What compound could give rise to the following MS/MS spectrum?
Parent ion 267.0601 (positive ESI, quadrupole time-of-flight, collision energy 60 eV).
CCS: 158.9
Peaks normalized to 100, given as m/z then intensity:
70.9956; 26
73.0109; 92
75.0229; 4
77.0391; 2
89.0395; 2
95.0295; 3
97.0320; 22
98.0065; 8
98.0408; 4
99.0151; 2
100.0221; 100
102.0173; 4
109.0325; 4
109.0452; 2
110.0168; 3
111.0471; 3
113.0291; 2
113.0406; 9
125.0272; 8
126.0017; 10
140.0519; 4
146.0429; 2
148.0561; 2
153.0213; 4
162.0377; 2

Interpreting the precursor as [M+H]+ gives M = 267.0601 - 1.0073, i.e. 266.0528 Da.
Taking C12H11FN2O2S from the 36 candidates at 10 ppm (+1.1 ppm error, RDBE 8).
Fragment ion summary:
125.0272 C6H4FNO+, loss of C6H8NOS
113.0406 C6H6FO+, loss of C6H6N2OS
100.0221 C4H6NS+, loss of C8H6FNO2
98.0408 C5H5FN+, loss of C7H7NO2S
95.0295 C6H4F+, loss of C6H8N2O2S
75.0229 C6H3+, loss of C6H9FN2O2S
Suggested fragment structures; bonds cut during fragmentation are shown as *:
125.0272 *Nc1ccc(F)c(O*)c1
113.0406 *Oc1cc(*)ccc1F
100.0221 *c1scnc1C
95.0295 *c1ccc(F)c(*)c1
Identified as COc1cc(NC(=O)c2scnc2C)ccc1F (molecular formula C12H11FN2O2S).
